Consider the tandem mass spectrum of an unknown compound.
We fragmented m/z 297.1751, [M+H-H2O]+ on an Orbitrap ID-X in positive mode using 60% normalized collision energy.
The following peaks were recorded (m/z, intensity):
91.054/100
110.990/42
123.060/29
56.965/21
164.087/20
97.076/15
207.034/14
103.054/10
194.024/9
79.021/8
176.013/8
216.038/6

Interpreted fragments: 164.087 C10H11FN+, 123.060 C8H8F+, 103.054 C8H7+, 97.076 C5H9N2+, 91.054 C7H7+. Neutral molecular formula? C19H23FN2O. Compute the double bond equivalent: 9. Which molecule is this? 2-(4-benzyl-1-piperazinyl)-1-(4-fluorophenyl)ethanol. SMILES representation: c1ccccc1CN1CCN(CC(O)c2ccc(F)cc2)CC1.
